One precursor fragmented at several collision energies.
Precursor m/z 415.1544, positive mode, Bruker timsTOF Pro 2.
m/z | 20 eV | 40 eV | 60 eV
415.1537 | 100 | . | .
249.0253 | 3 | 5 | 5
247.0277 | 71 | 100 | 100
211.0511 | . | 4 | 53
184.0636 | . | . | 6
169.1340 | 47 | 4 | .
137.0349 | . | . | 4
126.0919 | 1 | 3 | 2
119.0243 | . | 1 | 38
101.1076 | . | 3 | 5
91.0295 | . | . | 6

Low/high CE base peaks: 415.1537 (C21H24ClN4O3+) / 247.0277 (C12H8ClN2O2+).
Question: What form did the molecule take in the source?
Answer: [M+H]+
Question: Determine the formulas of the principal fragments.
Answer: 247.0277 C12H8ClN2O2+, 211.0511 C12H7N2O2+, 169.1340 C9H17N2O+, 119.0243 C6H3N2O+
Question: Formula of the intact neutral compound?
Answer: C21H23ClN4O3
Question: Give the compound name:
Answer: N-[2-(2-chlorophenoxy)pyridin-4-yl]-4-cyclopropanecarbonyl-1,4-diazepane-1-carboxamide
Question: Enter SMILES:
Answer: N1(C(=O)C2CC2)CCCN(C(=O)Nc2ccnc(Oc3ccccc3Cl)c2)CC1
